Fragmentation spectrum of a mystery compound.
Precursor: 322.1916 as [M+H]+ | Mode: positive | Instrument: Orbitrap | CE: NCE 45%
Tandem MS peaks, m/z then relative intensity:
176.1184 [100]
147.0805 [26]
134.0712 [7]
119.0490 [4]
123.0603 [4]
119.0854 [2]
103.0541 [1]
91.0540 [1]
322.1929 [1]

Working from [M+H]+: M = 322.1916 - 1.0073 = 321.1843 Da.
Formula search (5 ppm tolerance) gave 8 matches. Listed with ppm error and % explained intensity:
C12H25ClFN7 -0.2 ppm, 21%
C20H23N3O +0.7 ppm, 98%
C17H24FN3O2 -2.9 ppm, 100%
C18H28NO2P -4.5 ppm, 24%
C15H23F4N3 +4.7 ppm, 5%
Result: C20H23N3O (+0.7 ppm, RDBE 11). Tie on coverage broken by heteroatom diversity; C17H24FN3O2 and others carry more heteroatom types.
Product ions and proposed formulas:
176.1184 C10H14N3+, loss of C10H10O
147.0805 C10H11O+, loss of C10H13N3
134.0712 C7H8N3+, loss of C13H16O
119.0490 C8H7O+, loss of C12H17N3
Bond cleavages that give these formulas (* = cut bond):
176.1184 *Nc1nc2ccccc2n1CCC
147.0805 *Cc1cccc(CC=C)c1O
134.0712 *Nc1nc2ccccc2n1*
119.0490 *Cc1cccc(C*)c1O
Assigned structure C=CCc1cccc(CNc2nc3ccccc3n2CCC)c1O; molecular formula C20H23N3O.
